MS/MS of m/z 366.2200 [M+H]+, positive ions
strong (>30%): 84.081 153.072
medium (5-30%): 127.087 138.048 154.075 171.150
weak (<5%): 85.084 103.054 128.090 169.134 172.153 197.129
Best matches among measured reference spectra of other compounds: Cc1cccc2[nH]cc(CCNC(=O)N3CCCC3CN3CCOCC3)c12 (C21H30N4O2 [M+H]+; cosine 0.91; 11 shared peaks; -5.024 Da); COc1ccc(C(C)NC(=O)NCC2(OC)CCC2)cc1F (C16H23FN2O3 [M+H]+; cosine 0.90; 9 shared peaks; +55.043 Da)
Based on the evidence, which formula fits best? C19H28FN3O3
Annotation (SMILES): COc1ccc(C(C)NC(=O)N2CCCC2CN2CCOCC2)cc1F
Instrument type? Bruker timsTOF Pro 2
Collision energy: 40 eV
Collision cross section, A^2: 191.2
